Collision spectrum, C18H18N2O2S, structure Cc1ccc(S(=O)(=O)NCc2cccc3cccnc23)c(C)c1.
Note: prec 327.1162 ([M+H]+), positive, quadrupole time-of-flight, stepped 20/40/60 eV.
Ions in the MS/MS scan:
| Product m/z | norm. int. |
| :--- | :--- |
| 115.055 | 0.079 |
| 116.051 | 0.037 |
| 141.058 | 0.076 |
| 142.066 | 1.000 |
| 327.117 | 0.108 |
